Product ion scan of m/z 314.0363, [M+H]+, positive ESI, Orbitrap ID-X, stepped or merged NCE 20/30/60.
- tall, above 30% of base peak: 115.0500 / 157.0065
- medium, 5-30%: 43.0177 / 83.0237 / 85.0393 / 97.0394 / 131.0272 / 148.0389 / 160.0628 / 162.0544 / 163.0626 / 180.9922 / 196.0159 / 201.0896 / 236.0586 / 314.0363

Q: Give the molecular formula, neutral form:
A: C12H12ClN3O3S
Q: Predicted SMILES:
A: COc1ccc(NC(=O)CSc2nnc(C)o2)cc1Cl
